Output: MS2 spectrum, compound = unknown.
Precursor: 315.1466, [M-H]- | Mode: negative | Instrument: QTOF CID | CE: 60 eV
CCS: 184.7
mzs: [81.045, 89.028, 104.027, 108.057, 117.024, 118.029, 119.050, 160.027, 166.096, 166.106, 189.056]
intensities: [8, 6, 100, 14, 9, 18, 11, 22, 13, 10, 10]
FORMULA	C16H20N4O3
SMILES	CNC(=O)C1CCCC1Nc1nnc(-c2ccc(OC)cc2)o1
NAME	2-{[5-(4-methoxyphenyl)-1,3,4-oxadiazol-2-yl]amino}-N-methylcyclopentane-1-carboxamide
